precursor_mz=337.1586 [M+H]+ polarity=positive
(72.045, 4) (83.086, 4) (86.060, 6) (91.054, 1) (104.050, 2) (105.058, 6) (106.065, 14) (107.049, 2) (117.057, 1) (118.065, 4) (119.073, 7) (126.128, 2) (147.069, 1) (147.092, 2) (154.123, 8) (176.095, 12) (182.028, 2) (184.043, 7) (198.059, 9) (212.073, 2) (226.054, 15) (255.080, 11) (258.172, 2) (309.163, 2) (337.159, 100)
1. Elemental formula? C17H24N2O3S
2. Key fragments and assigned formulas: 255.080 C11H15N2O3S+; 226.054 C10H12NO3S+; 198.059 C9H12NO2S+; 184.043 C8H10NO2S+; 176.095 C10H12N2O+; 154.123 C9H16NO+; 119.073 C8H9N+; 106.065 C7H8N+
3. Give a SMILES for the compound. CS(=O)(=O)c1ccc(N2CCN(CC3CCCC3)C(=O)C2)cc1
4. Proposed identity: 1-(cyclopentylmethyl)-4-(4-methanesulfonylphenyl)piperazin-2-one
5. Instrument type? Bruker timsTOF Pro 2
6. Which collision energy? 20/40/60 eV combined
7. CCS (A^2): 189.7
